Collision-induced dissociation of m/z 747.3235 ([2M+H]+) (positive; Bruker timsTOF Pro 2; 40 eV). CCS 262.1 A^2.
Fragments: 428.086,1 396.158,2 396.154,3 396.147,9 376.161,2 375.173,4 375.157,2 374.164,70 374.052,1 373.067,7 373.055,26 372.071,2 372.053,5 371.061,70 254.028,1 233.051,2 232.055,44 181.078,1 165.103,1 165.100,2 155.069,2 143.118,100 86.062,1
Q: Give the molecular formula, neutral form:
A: C18H23N5O2S
Q: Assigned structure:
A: N(C(=O)N1CCN(C(C)=O)CC1C)c1nnc(-c2cc(C)cc(C)c2)s1
